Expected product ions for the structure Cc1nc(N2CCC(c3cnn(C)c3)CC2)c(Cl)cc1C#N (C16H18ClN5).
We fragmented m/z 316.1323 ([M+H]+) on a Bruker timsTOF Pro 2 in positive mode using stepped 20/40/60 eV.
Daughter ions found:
Tall [above 30% of base peak]: 180.033, 316.133
Medium [5-30%]: 109.076, 123.995, 151.006, 170.072, 206.048, 234.079
Short [below 5%]: 121.076
Ion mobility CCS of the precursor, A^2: 177.6
